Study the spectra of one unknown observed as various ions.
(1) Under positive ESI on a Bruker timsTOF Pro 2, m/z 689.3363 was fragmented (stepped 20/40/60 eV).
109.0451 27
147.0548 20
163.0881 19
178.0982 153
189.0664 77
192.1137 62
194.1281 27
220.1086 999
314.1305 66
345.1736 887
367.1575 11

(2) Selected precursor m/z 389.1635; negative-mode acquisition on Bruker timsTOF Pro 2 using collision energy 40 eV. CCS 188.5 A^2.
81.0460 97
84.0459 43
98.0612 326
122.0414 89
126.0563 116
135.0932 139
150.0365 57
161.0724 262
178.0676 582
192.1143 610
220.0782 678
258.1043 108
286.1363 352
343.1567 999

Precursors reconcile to 344.1645 from 689.3363 as [2M+H]+; 344.1653 from 389.1635 as [M+HCOO]-.
Deduce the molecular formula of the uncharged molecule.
C18H21FN4O2
Give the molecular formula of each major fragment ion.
from the [M+HCOO]- precursor, 343.1567 C18H20FN4O2-; 286.1363 C16H17FN3O-; 220.0782 C12H11FNO2-; 192.1143 C10H14N3O-; 178.0676 C10H9FNO-
Annotation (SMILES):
CN1C(=O)CCC(C(=O)NCc2cccc(F)c2)C1c1cnn(C)c1
What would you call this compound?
N-[(3-fluorophenyl)methyl]-1-methyl-2-(1-methyl-1H-pyrazol-4-yl)-6-oxopiperidine-3-carboxamide
